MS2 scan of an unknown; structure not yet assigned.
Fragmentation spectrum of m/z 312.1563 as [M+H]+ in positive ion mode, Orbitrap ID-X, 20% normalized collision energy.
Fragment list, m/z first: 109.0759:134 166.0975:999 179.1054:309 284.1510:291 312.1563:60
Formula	C15H17N7O
Smiles	c1cccc(-n2nnc(C(=O)NCCn3nc(C)cc3C)n2)c1
